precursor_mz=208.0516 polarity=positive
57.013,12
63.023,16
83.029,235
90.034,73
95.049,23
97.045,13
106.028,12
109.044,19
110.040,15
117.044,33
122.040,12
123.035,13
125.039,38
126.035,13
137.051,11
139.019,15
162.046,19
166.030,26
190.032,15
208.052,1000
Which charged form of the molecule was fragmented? [M+H]+
Exact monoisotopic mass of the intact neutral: 207.0444
Top-ranked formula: C9H6FN3O2
Assign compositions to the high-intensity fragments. 125.039 C7H6FO+
Annotated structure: O=C(O)c1ccc(-n2cncn2)c(F)c1
Which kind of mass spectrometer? Orbitrap ID-X
Which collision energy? stepped or merged NCE 15/20/45/60
